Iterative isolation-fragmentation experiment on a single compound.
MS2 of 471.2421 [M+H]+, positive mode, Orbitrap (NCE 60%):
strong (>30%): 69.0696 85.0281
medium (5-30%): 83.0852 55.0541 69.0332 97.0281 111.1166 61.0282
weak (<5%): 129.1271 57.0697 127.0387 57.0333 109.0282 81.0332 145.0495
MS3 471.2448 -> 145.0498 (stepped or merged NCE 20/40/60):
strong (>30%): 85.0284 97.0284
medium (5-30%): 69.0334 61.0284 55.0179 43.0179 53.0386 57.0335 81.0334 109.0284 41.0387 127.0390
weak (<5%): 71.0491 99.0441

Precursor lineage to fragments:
C20H39O12+ -(C14H30O8)-> C6H9O4+
Elemental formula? C20H38O12. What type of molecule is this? Lipids and lipid-like molecules > Fatty Acyls > Fatty acyl glycosides. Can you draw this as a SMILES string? CC(C)CCC(O)CCOC1OC(CO)C(O)C(O)C1OC1OC(CO)C(O)C(O)C1O.
